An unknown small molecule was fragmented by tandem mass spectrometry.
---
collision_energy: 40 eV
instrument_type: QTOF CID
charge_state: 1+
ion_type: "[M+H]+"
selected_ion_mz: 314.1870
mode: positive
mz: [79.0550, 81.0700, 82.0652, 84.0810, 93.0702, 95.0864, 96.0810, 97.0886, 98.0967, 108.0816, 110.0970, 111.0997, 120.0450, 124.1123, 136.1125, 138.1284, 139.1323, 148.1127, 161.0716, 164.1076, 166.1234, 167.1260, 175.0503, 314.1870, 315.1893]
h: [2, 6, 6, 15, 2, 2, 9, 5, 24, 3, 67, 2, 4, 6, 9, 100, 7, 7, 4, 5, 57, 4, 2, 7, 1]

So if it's [M+H]+, the molecule itself is 314.1870 - 1.0073 = 313.1797 Da.
With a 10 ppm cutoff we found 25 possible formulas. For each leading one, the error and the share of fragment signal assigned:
C15H24FN3O3 -1.4 ppm, 94%
C18H23N3O2 +2.2 ppm, 96%
C11H20FN9O +7.1 ppm, 95%
best_formula=C18H23N3O2 ppm_error=+2.2 rdbe=9
Fragment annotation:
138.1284 C9H16N+, loss of C9H8N2O2
136.1125 C9H14N+, loss of C9H10N2O2
124.1123 C8H14N+, loss of C10H10N2O2
110.0970 C7H12N+, loss of C11H12N2O2
98.0967 C6H12N+, loss of C12H12N2O2
96.0810 C6H10N+, loss of C12H14N2O2
84.0810 C5H10N+, loss of C13H14N2O2; tetrahydropyridinium (piperidine type)
82.0652 C5H8N+, loss of C13H16N2O2
81.0700 C6H9+, loss of C12H15N3O2
Structural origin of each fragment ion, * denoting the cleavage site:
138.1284 *C1CCC2CC(C)CN2C1
136.1125 *C1CCC2CC(C)CN2C1
84.0810 *C1CC(C)CN1*
82.0652 *C1CC(C)CN1*
Record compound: 6-[3-(2-methoxyphenyl)-1,2,4-oxadiazol-5-yl]-2-methyl-octahydroindolizine [C18H23N3O2] COc1ccccc1-c1noc(C2CCC3CC(C)CN3C2)n1
